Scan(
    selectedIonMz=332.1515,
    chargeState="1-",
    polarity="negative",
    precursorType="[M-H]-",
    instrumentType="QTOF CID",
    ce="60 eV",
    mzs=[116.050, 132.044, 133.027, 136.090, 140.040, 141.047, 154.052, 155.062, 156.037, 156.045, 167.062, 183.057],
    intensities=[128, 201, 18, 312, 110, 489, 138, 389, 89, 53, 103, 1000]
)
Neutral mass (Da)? 333.1590
What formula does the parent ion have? C19H18N5O-
What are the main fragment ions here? 183.057 C11H7N2O-; 155.062 C10H7N2-; 141.047 C9H5N2-; 136.090 C7H10N3-; 116.050 C8H6N-
What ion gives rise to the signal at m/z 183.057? C11H7N2O-
The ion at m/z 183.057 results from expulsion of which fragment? C8H11N3
Provide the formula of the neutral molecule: C19H19N5O
Determine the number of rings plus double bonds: 13
Identify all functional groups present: lactam; aniline nitrogen; nitrile; benzene ring; pyrrolidine; pyrimidine
Identity: 2-oxo-1'-(2,5,6-trimethylpyrimidin-4-yl)-1,2-dihydrospiro[indole-3,3'-pyrrolidine]-4'-carbonitrile
Inferred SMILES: Cc1nc(C)c(C)c(N2CC(C#N)C3(C2)C(=O)Nc2ccccc23)n1
